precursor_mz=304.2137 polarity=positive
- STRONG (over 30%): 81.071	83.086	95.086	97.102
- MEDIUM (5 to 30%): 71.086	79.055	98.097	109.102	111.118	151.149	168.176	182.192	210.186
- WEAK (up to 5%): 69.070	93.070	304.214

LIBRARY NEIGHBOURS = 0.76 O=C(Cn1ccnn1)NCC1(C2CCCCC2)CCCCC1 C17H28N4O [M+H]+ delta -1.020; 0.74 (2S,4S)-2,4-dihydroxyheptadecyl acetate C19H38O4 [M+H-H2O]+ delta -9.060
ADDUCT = [M+H]+
FORMULA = C16H25N5O
SMILES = CCC(C)(C)C1CCC(NC(=O)Cn2cnc(C#N)n2)CC1
NAME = 2-(3-cyano-1H-1,2,4-triazol-1-yl)-N-[4-(2-methylbutan-2-yl)cyclohexyl]acetamide
INSTRUMENT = Bruker timsTOF Pro 2
COLLISION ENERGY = 40 eV
CCS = 192.5
